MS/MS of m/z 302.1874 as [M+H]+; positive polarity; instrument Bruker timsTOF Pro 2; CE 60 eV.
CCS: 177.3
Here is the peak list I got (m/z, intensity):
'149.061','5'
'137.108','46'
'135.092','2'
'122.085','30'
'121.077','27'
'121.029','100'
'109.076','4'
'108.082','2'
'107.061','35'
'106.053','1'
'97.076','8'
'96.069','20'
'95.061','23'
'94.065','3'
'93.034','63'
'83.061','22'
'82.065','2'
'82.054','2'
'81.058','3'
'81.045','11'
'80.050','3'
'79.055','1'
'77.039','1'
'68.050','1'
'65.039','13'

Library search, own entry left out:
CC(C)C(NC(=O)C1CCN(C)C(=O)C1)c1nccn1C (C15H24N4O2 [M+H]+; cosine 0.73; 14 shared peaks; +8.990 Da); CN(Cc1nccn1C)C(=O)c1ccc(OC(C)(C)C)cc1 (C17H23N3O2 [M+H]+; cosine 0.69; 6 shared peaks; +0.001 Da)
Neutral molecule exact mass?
301.1790
Empirical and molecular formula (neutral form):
C17H23N3O2
Major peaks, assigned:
137.108 C8H13N2+; 121.029 C7H5O2+; 93.034 C6H5O+
Total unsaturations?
8
What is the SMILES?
CCOc1ccc(C(=O)NC(c2nccn2C)C(C)C)cc1
